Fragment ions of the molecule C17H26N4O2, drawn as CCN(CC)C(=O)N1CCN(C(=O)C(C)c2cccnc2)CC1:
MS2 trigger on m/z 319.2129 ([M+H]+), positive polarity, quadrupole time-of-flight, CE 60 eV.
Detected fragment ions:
Faint (below 5%):
113.0715 [C5H9N2O+], 104.0620, 103.0541, 91.0541 [C7H7+], 80.0503 [C5H6N+], 79.0412 [C5H5N+]
Moderate (5-30%):
141.1031 [C7H13N2O+], 134.0600 [C8H8NO+], 84.0439 [C4H6NO+], 79.0543, 78.0337 [C5H4N+], 77.0385 [C6H5+], 72.0442 [C3H6NO+]
Intense (above 30% of base peak):
106.0653 [C7H8N+]
CCS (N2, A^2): 172.3
